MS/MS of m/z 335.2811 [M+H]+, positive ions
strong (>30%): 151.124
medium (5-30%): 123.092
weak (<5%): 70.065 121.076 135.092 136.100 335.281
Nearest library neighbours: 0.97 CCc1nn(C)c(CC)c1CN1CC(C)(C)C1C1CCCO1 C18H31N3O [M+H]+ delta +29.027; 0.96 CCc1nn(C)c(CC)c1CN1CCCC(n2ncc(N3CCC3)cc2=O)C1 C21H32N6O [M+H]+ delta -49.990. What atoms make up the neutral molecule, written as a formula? C19H34N4O. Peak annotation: 151.124 C9H15N2+; 136.100 C8H12N2+; 123.092 C7H11N2+. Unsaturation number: 5. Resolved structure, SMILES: C(N)(=O)C(C)(C)CC1CCCN(Cc2c(CC)nn(C)c2CC)C1. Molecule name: 3-{1-[(3,5-diethyl-1-methyl-1H-pyrazol-4-yl)methyl]piperidin-3-yl}-2,2-dimethylpropanamide. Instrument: Bruker timsTOF Pro 2. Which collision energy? stepped 20/40/60 eV. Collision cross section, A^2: 182.2.
